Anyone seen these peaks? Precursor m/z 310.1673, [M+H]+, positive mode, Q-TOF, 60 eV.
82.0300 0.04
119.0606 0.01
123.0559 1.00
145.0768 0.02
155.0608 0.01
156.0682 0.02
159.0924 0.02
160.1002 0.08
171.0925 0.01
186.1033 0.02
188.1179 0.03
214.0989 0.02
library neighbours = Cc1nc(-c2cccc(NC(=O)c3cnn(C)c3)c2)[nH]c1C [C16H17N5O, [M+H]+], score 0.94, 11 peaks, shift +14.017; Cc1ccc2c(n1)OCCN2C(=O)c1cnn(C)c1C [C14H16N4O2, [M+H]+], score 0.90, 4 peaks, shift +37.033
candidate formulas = C17H19N5O (+3.4 ppm), C11H21F2N5O3 (-4.0 ppm), C13H24FNO6 (+4.1 ppm), C9H23N7O3S (+5.5 ppm), C14H23N5OS (-7.5 ppm); 20 CHNOPSFCl formulas within 10 ppm
formula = C17H19N5O
fragments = 123.0559 C6H7N2O+
smiles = Cc1nn(C)cc1C(=O)Nc1cccc(-c2nc(C)c(C)[nH]2)c1
